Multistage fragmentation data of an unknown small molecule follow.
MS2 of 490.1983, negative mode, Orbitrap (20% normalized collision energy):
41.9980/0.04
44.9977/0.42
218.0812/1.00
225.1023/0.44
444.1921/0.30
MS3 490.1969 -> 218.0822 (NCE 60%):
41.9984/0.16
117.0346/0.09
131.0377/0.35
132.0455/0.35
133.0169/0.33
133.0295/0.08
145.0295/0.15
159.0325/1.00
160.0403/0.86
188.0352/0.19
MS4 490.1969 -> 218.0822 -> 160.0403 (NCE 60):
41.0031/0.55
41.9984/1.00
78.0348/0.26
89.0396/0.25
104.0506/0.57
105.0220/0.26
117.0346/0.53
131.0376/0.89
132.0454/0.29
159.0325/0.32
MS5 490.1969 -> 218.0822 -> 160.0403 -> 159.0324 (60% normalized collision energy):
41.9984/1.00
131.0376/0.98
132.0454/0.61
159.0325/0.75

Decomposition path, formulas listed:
C27H28N3O6- -(C15H16N2O3)-> C12H12NO3- -(C3H6O)-> C9H6NO2- -(H)-> C9H5NO2-
1. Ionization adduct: [M+HCOO]-
2. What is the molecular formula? C26H27N3O4
3. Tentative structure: COc1ccc(N2CC(NC(=O)NC(c3ccccc3)c3ccccc3)CC2=O)cc1OC
